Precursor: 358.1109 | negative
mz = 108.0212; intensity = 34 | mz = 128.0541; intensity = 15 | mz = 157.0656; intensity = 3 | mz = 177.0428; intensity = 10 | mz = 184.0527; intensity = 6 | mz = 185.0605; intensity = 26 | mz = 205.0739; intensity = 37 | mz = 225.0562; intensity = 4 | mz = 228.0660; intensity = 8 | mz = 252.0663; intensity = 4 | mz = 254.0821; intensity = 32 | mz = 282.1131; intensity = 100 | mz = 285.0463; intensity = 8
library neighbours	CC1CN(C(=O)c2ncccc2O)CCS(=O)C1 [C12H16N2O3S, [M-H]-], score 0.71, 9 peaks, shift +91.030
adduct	[M-H]-
neutral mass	359.1191
candidate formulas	C14H22ClN5O2S (-0.3 ppm), C14H28Cl2NO3P (-0.6 ppm), C19H21NO4S (-2.7 ppm), C15H23ClN3O3P (+4.5 ppm), C11H22FN3O7S (+5.4 ppm); 85 CHNOPSFCl formulas within 10 ppm
formula	C19H21NO4S
fragments	282.1131 C17H16NO3-; 254.0821 C15H12NO3-; 205.0739 C11H11NO3-; 185.0605 C12H9O2-; 108.0212 C6H4O2-
smiles	CC1(C)CN(C(=O)c2cc(Oc3ccccc3)ccc2O)CCS1=O
instrument	Bruker timsTOF Pro 2
collision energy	40 eV
ccs	189.0
